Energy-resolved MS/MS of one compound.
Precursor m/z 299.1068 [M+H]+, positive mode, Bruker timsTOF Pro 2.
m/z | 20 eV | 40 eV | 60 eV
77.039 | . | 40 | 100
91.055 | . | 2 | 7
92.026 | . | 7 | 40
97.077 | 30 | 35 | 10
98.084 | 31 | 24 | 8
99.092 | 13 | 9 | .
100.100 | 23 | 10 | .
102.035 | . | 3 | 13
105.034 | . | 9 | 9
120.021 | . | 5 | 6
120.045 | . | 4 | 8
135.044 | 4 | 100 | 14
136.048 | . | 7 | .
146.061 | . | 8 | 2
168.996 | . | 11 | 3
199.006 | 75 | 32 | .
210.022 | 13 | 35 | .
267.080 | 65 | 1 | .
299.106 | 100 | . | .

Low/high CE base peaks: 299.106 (C13H19N2O4S+) / 77.039 (C6H5+).
State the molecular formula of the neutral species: C13H18N2O4S. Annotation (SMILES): COC(=O)c1ccccc1S(=O)(=O)N1CCN(C)CC1.
